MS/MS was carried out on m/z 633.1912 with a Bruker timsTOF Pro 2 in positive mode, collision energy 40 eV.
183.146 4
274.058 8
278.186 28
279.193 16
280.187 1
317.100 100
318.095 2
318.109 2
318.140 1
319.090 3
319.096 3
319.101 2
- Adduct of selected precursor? [2M+H]+
- State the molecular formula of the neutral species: C13H20N2O3S2
- Annotated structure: C1(C(=O)NCc2ccc(S(C)(=O)=O)s2)CCCNC1C
